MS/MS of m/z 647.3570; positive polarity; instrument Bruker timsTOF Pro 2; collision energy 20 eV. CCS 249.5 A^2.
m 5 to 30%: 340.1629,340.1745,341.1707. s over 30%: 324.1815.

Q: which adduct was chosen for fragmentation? [2M+H]+
Chemical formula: C18H21N5O
Which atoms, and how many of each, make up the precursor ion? C36H43N10O2+
Give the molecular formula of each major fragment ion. 324.1815 C18H22N5O+
